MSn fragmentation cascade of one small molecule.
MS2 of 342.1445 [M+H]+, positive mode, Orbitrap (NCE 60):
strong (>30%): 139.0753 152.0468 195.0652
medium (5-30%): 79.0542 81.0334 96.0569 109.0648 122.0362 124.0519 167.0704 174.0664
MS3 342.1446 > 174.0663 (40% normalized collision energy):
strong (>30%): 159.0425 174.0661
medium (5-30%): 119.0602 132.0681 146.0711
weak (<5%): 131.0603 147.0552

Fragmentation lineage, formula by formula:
C18H20N3O4+ -(C9H12O3)-> C9H8N3O+
Q: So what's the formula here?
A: C18H19N3O4
Q: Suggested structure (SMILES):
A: COc1cc(C(=O)Nc2nc3ccccc3n2C)cc(OC)c1OC
